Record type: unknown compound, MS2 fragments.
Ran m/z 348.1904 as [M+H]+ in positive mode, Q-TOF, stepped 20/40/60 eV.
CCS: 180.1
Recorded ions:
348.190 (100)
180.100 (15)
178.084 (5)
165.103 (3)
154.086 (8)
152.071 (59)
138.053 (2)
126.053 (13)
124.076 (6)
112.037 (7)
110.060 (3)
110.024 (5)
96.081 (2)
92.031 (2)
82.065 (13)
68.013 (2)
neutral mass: 347.1821
precursor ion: C16H25F3N3O2+
fragments: 180.100 C8H13F3N+, 154.086 C8H12NO2+, 152.071 C8H10NO2+, 126.053 C4H7F3N+, 124.076 C7H10NO+, 112.037 C3H5F3N+, 110.024 C5H4NO2+, 82.065 C5H8N+
formula: C16H24F3N3O2
rdbe: 5
groups: amide, tertiary amine, piperidine, trifluoromethyl
smiles: Cc1oc(C(C)C)nc1C(=O)NCC1CCCN(CC(F)(F)F)C1
name: 5-methyl-2-(propan-2-yl)-N-{[1-(2,2,2-trifluoroethyl)piperidin-3-yl]methyl}-1,3-oxazole-4-carboxamide
